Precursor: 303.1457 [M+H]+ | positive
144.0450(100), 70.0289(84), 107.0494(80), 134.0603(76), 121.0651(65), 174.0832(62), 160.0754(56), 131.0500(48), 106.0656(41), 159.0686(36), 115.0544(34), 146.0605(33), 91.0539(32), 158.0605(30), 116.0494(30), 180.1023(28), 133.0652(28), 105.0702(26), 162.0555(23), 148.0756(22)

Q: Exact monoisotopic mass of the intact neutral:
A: 302.1379
Q: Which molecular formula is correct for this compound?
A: C15H18N4O3
Q: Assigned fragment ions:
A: 144.0450 C9H6NO+; 107.0494 C7H7O+; 70.0289 C3H4NO+
Q: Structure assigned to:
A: 3-[4-(1-ethyl-1H-1,2,3-triazole-5-carbonyl)morpholin-2-yl]phenol
Q: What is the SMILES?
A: CCn1nncc1C(=O)N1CCOC(c2cccc(O)c2)C1
Q: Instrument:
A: Bruker timsTOF Pro 2
Q: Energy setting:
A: 40 eV
Q: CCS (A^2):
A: 170.2
